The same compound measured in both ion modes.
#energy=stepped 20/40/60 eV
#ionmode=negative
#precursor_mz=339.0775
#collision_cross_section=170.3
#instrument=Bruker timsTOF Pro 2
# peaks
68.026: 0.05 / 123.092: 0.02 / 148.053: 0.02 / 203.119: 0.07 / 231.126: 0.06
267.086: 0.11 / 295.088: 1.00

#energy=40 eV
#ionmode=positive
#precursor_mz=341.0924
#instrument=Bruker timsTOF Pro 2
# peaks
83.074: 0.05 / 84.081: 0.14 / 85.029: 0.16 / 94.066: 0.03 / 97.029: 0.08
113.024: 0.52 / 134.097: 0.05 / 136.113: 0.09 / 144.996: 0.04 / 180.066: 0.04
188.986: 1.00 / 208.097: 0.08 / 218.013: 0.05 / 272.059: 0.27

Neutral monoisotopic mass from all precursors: 340.0848 from 339.0775 as [M-H]-; 340.0851 from 341.0924 as [M+H]+.
Q: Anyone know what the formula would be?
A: C13H16N4O5S
Q: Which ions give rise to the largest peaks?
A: from the [M-H]- precursor, 295.088 C12H15N4O3S-, 68.026 C2H2N3-
Q: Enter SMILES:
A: Cc1cc(S(=O)(=O)N2CCCC(n3ccnn3)C2)oc1C(=O)O
